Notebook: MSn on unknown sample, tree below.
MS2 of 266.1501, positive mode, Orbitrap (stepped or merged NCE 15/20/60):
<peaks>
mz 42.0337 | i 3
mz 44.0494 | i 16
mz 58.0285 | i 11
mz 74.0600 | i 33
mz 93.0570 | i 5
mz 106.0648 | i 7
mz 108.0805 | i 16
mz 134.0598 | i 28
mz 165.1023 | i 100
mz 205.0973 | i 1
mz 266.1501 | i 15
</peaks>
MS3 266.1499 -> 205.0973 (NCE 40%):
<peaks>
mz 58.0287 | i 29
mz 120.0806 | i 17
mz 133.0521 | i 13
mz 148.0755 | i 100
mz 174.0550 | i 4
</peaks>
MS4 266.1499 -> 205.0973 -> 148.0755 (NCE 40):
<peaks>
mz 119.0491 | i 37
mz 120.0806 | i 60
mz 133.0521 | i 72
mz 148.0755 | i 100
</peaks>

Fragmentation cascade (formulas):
C13H20N3O3+ -(C2H7NO)-> C11H13N2O2+ -(C2H3NO)-> C9H10NO+
Name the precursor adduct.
[M+H]+
Formula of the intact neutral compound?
C13H19N3O3
Structural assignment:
CNC(=O)c1ccc(NC(=O)C(N)COC)c(C)c1
